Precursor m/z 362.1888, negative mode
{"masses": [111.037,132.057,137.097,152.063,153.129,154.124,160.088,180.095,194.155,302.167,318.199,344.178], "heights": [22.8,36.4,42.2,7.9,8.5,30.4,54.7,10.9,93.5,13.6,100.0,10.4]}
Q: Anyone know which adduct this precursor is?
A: [M-H]-
Q: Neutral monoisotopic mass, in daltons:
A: 363.1958
Q: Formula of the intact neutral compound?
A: C19H26FN3O3
Q: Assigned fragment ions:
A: 318.199 C18H25FN3O-, 302.167 C17H21FN3O-, 194.155 C12H20NO-, 160.088 C9H10N3-, 154.124 C9H16NO-, 137.097 C9H13O-, 132.057 C7H6N3-, 111.037 C5H4FN2-
Q: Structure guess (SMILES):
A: C(C(=O)NC1CCN(c2ncccc2F)C1)C1(CC(=O)O)CCCCC1
Q: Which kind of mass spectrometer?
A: Bruker timsTOF Pro 2
Q: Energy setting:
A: 40 eV
Q: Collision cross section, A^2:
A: 191.2
